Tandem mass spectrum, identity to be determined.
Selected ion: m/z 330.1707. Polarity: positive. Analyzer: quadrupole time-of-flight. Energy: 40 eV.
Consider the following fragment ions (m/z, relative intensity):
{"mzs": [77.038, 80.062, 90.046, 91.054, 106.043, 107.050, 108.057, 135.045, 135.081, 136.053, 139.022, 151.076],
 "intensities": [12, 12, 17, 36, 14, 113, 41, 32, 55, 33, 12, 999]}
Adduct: [M+H]+
Neutral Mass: 329.1627
Diagnostic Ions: 107.050 = hydroxybenzyl; 91.054 = benzyl/tropylium
Formula: C19H23NO4
Smiles: CCC(Oc1ccccc1)C(=O)NCc1ccc(OC)c(OC)c1
Name: N-[(3,4-dimethoxyphenyl)methyl]-2-phenoxybutanamide
